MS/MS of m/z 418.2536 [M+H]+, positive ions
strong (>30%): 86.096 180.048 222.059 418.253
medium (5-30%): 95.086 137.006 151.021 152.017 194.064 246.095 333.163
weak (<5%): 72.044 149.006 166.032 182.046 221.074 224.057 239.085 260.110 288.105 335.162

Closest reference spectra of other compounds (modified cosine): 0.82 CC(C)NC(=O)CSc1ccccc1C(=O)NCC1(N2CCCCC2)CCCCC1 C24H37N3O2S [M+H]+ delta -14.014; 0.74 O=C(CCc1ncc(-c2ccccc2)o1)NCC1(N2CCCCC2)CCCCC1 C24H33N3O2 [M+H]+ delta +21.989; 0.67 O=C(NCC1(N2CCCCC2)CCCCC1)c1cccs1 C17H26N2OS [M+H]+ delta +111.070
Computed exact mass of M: 417.2450
Proposed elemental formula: C23H35N3O2S
Write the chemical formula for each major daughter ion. 333.163 C18H25N2O2S+, 222.059 C11H12NO2S+, 194.064 C10H12NOS+, 180.048 C9H10NOS+, 86.096 C5H12N+
From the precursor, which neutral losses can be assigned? C5H11N (piperidine) to 333.163
Which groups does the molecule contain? amide; tertiary amine; thioether; benzene ring; piperidine
Resolved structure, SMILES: CN(C)C(=O)CSc1ccccc1C(=O)NCC1(N2CCCCC2)CCCCC1
Which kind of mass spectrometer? Bruker timsTOF Pro 2
CE: 20/40/60 eV combined
Collision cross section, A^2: 200.2
